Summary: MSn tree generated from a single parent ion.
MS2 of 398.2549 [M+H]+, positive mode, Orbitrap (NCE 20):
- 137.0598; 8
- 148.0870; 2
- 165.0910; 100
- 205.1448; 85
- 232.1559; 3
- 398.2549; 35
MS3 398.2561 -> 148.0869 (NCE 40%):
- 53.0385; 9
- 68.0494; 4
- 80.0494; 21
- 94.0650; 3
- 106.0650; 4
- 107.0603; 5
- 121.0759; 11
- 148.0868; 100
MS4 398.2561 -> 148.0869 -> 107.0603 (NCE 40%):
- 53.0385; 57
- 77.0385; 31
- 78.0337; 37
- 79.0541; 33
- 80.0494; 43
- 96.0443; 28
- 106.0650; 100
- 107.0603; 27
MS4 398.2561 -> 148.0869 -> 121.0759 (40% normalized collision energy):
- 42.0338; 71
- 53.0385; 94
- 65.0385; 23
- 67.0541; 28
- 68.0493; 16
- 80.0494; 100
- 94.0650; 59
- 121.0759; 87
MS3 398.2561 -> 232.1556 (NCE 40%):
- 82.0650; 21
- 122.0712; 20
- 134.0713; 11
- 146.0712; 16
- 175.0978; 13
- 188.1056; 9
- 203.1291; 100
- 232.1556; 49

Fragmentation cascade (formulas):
C22H32N5O2+ -(C14H22N2O2)-> C8H10N3+ -(C2H3N)-> C6H7N2+
C22H32N5O2+ -(C14H22N2O2)-> C8H10N3+ -(CHN)-> C7H9N2+
C22H32N5O2+ -(C10H14O2)-> C12H18N5+
Deduce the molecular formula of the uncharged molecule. C22H31N5O2
What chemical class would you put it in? Organoheterocyclic compounds > Diazinanes > Piperazines
What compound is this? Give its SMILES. CCOc1ccc(CN2CCc3nc(N4CCN(C)CC4)ncc3C2)cc1OC
What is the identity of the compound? 1-{6-[(4-ETHOXY-3-METHOXYPHENYL)METHYL]-5H,6H,7H,8H-PYRIDO[4,3-D]PYRIMIDIN-2-YL}-4-METHYLPIPERAZINE
